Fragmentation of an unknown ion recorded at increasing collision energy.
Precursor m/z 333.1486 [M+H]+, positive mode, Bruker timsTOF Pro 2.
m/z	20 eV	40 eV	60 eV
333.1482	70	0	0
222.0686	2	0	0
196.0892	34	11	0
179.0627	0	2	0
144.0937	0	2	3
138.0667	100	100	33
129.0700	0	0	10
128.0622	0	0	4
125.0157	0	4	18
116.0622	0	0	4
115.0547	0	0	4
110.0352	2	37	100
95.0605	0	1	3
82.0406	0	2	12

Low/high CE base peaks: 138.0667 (C6H8N3O+) / 110.0352 (C4H4N3O+).
Fragments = 196.0892 C11H15ClN+; 138.0667 C6H8N3O+; 125.0157 C7H6Cl+; 110.0352 C4H4N3O+; 82.0406 C3H4N3+
Formula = C17H21ClN4O
Smiles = CCn1cc(NC(=O)N2CCC(c3ccc(Cl)cc3)CC2)cn1
